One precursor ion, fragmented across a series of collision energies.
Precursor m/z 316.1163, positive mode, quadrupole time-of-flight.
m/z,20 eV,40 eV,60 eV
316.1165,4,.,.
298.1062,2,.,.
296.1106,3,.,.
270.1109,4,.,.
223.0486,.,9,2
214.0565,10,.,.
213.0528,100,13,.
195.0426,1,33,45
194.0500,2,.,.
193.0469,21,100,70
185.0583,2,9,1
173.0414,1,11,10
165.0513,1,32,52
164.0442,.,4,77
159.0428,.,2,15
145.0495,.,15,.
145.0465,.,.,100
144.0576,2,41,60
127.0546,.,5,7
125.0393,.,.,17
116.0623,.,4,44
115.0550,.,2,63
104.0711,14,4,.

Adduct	[M+H]+
Fragments	213.0528 C11H8F3O+; 195.0426 C11H6F3+; 165.0513 C10H7F2+; 159.0428 C8H6F3+; 116.0623 C9H8+; 104.0711 C4H10NO2+
Formula	C15H16F3NO3
Smiles	CC(C(=O)O)N(C)C(=O)C1CC1c1ccccc1C(F)(F)F
Name	2-(N-methyl-1-{2-[2-(trifluoromethyl)phenyl]cyclopropyl}formamido)propanoic acid
